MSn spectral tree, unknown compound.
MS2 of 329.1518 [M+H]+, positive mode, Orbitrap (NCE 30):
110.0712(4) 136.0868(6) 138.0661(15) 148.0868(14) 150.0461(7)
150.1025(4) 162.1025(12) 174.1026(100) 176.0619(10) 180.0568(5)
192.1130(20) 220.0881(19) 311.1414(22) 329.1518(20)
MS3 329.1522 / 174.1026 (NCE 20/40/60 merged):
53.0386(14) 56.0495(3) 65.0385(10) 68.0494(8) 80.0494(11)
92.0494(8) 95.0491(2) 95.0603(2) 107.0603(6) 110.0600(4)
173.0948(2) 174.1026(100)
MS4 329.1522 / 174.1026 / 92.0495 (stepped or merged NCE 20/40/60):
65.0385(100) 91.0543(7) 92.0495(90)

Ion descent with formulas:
C16H18FN6O+, minus C6H6FN3O gives C10H12N3+
formula	C16H17FN6O
smiles	N#Cc1cnc(NCC2CCC(c3nc(C4CC4)n[nH]3)O2)c(F)c1
